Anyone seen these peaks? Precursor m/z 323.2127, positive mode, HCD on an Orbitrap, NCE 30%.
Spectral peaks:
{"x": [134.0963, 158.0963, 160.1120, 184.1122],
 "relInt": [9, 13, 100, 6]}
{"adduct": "[M+H]+", "neutral_mass": "322.2045", "candidate_formulas": "C21H26N2O (+2.8 ppm), C11H27FN8S (-2.9 ppm), C11H24F2N8O (+4.1 ppm), C15H28F2N2O3 (-4.3 ppm); 9 CHNOPSFCl formulas within 5 ppm", "formula": "C21H26N2O", "groups": "alcohol, aniline nitrogen, benzene ring, indole", "smiles": "Cc1ccc(NCC(O)Cn2c(C)c(C)c3ccccc32)cc1C", "name": "1-(2,3-dimethyl-1H-indol-1-yl)-3-[(3,4-dimethylphenyl)amino]propan-2-ol"}
